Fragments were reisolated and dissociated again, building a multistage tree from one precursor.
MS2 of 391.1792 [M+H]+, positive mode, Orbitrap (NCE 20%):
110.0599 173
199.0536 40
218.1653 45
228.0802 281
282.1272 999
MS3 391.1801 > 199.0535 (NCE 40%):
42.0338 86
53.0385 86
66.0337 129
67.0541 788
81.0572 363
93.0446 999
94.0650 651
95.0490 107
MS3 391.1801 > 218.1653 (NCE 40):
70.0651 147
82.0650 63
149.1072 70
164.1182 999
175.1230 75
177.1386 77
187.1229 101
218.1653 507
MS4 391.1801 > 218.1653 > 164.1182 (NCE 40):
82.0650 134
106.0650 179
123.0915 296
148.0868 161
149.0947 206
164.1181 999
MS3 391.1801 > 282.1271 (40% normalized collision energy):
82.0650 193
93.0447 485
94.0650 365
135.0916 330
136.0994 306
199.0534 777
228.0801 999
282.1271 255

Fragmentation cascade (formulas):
C19H27N4O3S+ -(C11H16N2O)-> C8H11N2O2S+
C19H27N4O3S+ -(C6H7NO)-> C13H20N3O2S+
formula	C19H26N4O3S
smiles	Cc1cccnc1OC1CCN(S(=O)(=O)c2c3c(nn2C)CCCC3)CC1
